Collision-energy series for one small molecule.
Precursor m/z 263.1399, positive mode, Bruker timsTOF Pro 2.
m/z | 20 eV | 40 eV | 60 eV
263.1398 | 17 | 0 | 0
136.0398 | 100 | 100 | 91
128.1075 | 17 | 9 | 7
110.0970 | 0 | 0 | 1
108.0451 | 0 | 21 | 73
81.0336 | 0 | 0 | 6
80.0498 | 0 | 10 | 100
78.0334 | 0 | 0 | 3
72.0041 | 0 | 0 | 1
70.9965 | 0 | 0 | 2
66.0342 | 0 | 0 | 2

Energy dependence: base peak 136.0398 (C7H6NO2+) at low CE -> 80.0498 (C5H6N+) at high CE.
Q: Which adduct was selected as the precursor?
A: [M+H]+
Q: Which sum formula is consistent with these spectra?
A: C14H18N2O3
Q: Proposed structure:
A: Cc1ccc(C(=O)N2CCOC3CCCC32)c(=O)[nH]1
Q: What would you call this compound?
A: 6-methyl-3-{octahydrocyclopenta[b][1,4]oxazine-4-carbonyl}-1,2-dihydropyridin-2-one
